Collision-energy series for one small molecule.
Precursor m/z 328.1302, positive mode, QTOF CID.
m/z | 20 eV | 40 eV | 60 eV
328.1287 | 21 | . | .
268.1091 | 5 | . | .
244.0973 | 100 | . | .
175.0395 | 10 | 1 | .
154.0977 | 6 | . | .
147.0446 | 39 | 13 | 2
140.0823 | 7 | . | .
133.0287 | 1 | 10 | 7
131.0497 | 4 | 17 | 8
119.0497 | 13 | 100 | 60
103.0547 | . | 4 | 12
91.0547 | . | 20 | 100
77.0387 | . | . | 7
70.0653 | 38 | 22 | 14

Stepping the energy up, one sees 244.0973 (C14H14NO3+) lose its lead to 91.0547 (C7H7+).
1. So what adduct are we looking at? [M+H]+
2. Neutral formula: C17H17N3O4
3. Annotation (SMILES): O=C1OC(C(=O)N2CCCC2c2noc(C)n2)Cc2ccccc21
